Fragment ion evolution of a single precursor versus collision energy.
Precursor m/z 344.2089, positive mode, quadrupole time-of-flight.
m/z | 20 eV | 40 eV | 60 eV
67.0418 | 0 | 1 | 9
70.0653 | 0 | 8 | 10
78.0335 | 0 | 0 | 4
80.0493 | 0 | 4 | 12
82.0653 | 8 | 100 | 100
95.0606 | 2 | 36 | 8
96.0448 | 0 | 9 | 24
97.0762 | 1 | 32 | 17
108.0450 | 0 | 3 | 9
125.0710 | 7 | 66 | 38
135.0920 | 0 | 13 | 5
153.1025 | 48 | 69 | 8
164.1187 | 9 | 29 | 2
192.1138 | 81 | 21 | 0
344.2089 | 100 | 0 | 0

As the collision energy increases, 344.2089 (C18H26N5O2+) gives way to 82.0653 (C5H8N+) as the dominant ion.
By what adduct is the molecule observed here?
[M+H]+
Peak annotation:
192.1138 C10H14N3O+, 164.1187 C9H14N3+, 153.1025 C8H13N2O+, 135.0920 C8H11N2+, 125.0710 C6H9N2O+, 97.0762 C5H9N2+, 96.0448 C5H6NO+, 95.0606 C5H7N2+
State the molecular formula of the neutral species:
C18H25N5O2
Candidate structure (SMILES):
C1C(Oc2ccnc(CN(C)C)c2)CCN1Cc1nc(C2CC2)no1
Library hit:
{[4-({1-[(3-cyclopropyl-1,2,4-oxadiazol-5-yl)methyl]pyrrolidin-3-yl}oxy)pyridin-2-yl]methyl}dimethylamine
